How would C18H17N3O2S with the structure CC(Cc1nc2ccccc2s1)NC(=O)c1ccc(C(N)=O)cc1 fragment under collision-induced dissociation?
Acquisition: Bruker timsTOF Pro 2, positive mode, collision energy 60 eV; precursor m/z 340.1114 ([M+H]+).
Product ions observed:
103.018|511 "C7H3O+",109.011|565,120.045|144 "C7H6NO+",136.022|132 "C7H6NS+",148.022|506 "C8H6NS+",148.039|254 "C8H6NO2+",150.034|133 "C11H4N+",176.053|1000 "C10H10NS+"
